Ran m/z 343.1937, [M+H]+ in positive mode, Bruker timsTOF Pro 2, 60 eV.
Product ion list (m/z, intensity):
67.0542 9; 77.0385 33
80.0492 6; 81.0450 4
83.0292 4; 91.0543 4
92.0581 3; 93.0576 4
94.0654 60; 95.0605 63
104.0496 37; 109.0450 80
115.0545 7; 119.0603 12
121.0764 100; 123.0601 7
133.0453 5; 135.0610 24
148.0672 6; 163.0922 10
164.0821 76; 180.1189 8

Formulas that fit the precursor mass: C17H28FN2O2P (-2.4 ppm), C19H23FN4O (+2.4 ppm), C13H28ClFN4O3 (+8.8 ppm); 41 CHNOPSFCl formulas within 10 ppm
Composition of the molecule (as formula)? C19H23FN4O
Any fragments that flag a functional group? 109.0450 = fluorobenzyl; 77.0385 = phenyl
Best-matching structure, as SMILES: O=C(NC1CCc2[nH]cnc2C1)N1CCC(Cc2ccc(F)cc2)C1
